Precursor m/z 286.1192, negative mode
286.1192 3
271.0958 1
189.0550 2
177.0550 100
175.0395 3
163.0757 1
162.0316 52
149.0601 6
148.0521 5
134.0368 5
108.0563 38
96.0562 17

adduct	[M-H]-
formula	C15H17N3O3
precursor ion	C15H16N3O3-
fragments	177.0550 C10H9O3-; 149.0601 C9H9O2-; 148.0521 C7H6N3O-; 108.0563 C5H6N3-; 96.0562 C4H6N3-
smiles	COc1ccc2c(c1)CC(C(=O)Nc1cc(C)[nH]n1)CO2
instrument	Orbitrap ID-X
collision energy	30% (normalized)
